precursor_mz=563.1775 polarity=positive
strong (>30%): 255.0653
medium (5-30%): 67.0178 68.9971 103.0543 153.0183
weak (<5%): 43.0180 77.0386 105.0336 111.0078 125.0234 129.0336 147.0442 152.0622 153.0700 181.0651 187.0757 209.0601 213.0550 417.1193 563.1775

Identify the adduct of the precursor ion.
[M+H]+
Monoisotopic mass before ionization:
562.1686
Anyone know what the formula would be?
C27H30O13
Characteristic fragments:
153.0183 = flavonoid A-ring RDA ion (1,3A+)
What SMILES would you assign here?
CC1OC(OC2C(Oc3cc(O)c4c(=O)cc(-c5ccccc5)oc4c3)OC(CO)C(O)C2O)C(O)C(O)C1O
Instrument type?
Orbitrap ID-X, MSn scans merged into one pseudo-MS2
Collision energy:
NCE 15/20/40/60 merged
